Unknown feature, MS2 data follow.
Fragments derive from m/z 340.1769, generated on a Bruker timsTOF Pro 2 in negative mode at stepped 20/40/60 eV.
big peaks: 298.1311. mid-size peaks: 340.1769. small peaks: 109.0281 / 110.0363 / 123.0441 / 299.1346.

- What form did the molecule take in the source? [M-H]-
- Which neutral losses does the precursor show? C3H6 (propene) to 298.1311
- Which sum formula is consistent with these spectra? C18H23N5O2
- What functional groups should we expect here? lactam, pyridine
- SMILES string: CC(C)Oc1nccnc1NCC1CC(=O)N(C)C1c1ccncc1
